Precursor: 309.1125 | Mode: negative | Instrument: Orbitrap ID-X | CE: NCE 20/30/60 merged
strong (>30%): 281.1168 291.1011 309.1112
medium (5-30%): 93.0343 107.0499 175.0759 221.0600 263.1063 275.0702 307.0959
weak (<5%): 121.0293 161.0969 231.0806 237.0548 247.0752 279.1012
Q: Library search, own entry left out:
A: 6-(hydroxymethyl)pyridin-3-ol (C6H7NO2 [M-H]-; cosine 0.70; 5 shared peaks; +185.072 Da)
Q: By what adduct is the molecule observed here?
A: [M-H]-
Q: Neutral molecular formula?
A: C19H18O4
Q: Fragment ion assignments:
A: 291.1011 C19H15O3-, 281.1168 C18H17O3-, 221.0600 C15H9O2-, 175.0759 C11H11O2-, 107.0499 C7H7O-
Q: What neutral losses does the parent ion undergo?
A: H2O (water) to 291.1011; CO (carbon monoxide) to 281.1168
Q: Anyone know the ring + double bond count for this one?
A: 11
Q: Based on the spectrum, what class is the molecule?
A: Phenanthrols
Q: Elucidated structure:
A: CC1Cc2ccc3c(c2C(O)C1)C(=O)c1cccc(O)c1C3O
